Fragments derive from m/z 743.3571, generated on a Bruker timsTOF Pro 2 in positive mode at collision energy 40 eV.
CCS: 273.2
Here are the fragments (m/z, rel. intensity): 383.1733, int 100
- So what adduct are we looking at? [2M+Na]+
- So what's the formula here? C23H24N2O2
